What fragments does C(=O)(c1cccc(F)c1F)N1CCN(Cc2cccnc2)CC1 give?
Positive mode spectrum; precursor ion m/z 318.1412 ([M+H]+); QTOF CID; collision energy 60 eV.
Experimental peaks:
(141.015, 81) [C7H3F2O+] (113.020, 49) [C6H3F2+] (94.066, 100) [C6H8N+] (93.058, 57) [C6H7N+] (92.050, 53) [C6H6N+] (83.061, 2) [C4H7N2+] (80.050, 16) [C5H6N+] (78.034, 6) (77.039, 5) [C6H5+] (67.055, 8) [C5H7+] (65.039, 14) [C5H5+]
